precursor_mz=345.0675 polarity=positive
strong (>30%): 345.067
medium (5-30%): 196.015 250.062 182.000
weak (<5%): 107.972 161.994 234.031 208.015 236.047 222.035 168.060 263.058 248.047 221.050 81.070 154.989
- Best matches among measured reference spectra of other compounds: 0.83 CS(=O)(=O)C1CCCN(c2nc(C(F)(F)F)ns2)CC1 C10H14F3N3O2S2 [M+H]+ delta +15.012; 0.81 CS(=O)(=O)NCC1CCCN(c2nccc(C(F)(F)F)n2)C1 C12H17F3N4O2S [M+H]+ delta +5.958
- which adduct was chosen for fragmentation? [M+H]+
- Formula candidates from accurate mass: C10H16O13 (+3.3 ppm), C10H15F3N4O2S2 (+4.0 ppm), C18H9ClN6 (+7.3 ppm), C14H18Cl2N4S (-7.8 ppm); 123 CHNOPSFCl formulas within 10 ppm
- What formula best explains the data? C10H15F3N4O2S2
- What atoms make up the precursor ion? C10H16F3N4O2S2+
- Note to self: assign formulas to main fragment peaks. 250.062 C9H11F3N3S+; 236.047 C8H9F3N3S+; 234.031 C8H7F3N3S+; 208.015 C6H5F3N3S+; 196.015 C5H5F3N3S+; 182.000 C4H3F3N3S+; 161.994 C4H2F2N3S+
- Any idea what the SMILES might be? FC(F)(F)c1nsc(N2CCCC(CNS(C)(=O)=O)C2)n1
- MS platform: Bruker timsTOF Pro 2
- Collision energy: 20/40/60 eV combined
- CCS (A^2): 162.7
